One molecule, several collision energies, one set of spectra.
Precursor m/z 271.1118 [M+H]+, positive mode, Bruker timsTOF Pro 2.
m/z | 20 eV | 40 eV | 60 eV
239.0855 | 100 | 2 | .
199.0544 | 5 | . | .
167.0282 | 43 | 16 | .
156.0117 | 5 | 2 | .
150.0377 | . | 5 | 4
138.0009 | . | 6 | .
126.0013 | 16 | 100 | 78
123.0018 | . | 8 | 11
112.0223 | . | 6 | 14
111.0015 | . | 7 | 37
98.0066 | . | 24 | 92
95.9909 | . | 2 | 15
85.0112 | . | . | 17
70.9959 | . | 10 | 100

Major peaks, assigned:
239.0855 C11H15N2O2S+; 167.0282 C7H7N2OS+; 126.0013 C5H4NOS+; 123.0018 C5H3N2S+; 112.0223 C5H6NS+; 111.0015 C4H3N2S+; 98.0066 C4H4NS+; 95.9909 C4H2NS+
Molecular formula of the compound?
C12H18N2O3S
Any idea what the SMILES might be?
C1OCCN(C(=O)c2scnc2COC)C1(C)C
What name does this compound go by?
4-[4-(methoxymethyl)-1,3-thiazole-5-carbonyl]-3,3-dimethylmorpholine
